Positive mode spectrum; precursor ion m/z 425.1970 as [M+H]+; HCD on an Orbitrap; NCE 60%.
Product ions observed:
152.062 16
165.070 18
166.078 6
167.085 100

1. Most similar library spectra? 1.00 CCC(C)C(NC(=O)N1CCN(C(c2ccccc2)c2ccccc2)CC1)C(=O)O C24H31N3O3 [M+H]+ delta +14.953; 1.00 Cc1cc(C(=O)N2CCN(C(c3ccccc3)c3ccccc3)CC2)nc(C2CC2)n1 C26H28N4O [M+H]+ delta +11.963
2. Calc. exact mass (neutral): 424.1899
3. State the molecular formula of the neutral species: C26H24N4O2
4. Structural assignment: O=C(c1n[nH]c(=O)c2ccccc12)N1CCN(C(c2ccccc2)c2ccccc2)CC1
5. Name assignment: 4-{[4-(diphenylmethyl)piperazin-1-yl]carbonyl}phthalazin-1(2H)-one
